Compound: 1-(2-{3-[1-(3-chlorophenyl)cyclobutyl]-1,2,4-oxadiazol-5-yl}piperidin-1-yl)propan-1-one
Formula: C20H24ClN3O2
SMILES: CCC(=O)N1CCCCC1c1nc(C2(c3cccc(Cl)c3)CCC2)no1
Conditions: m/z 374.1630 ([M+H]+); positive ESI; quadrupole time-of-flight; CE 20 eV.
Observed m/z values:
# MEDIUM (5-30%)
165.047; 168.102; 318.137; 374.163
# STRONG (above 30% of base peak)
84.081; 140.107
Ion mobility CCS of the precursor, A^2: 186.0
